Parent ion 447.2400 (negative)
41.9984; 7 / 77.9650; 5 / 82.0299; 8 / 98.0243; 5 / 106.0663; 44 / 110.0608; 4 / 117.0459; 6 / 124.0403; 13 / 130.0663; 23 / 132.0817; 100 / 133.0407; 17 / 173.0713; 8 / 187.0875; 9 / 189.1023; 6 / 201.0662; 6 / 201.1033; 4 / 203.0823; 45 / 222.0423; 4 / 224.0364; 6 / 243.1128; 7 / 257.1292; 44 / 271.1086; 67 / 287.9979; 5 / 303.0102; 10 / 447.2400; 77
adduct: [M-H]-
formula: C26H32N4O3
name: 2-METHYL-N-(3-{4-[4-(3-METHYLPHENYL)PIPERAZINE-1-CARBONYL]-2-OXOPYRROLIDIN-1-YL}PHENYL)PROPANAMIDE
smiles: Cc1cccc(N2CCN(C(=O)C3CC(=O)N(c4cccc(NC(=O)C(C)C)c4)C3)CC2)c1
instrument: Orbitrap ID-X, MSn scans merged into one pseudo-MS2
collision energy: merged NCE 20/40/60
